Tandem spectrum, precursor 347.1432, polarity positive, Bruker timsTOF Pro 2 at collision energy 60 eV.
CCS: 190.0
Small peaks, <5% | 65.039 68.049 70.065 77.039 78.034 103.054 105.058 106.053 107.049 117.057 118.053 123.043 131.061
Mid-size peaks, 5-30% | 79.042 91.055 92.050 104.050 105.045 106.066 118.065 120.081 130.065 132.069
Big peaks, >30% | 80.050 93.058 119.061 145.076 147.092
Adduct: [M+H]+. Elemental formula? C18H22N2O3S. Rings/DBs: 9. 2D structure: CCOc1ccc(S(=O)(=O)N2CCCC2c2ccncc2)cc1C.
